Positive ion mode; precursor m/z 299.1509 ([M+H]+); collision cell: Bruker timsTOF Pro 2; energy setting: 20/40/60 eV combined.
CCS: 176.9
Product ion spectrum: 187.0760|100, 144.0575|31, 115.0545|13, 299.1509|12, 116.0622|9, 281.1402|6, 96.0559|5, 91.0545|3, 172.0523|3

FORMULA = C16H18N4O2
SMILES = CC(C)c1ccc2occ(C(=O)NCc3ncn(C)n3)c2c1
NAME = N-[(1-methyl-1H-1,2,4-triazol-3-yl)methyl]-5-(propan-2-yl)-1-benzofuran-3-carboxamide
